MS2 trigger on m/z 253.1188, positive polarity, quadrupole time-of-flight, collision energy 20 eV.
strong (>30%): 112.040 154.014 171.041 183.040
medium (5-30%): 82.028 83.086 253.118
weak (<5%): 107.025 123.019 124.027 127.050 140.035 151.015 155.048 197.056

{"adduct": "[M+H-H2O]+", "precursor_ion": "C12H17N2O4+", "formula": "C12H18N2O5", "rdbe": "5", "groups": "ester, amide, alcohol, methoxy", "smiles": "CCC(C)C(O)CNC(=O)c1cc(C(=O)OC)on1"}
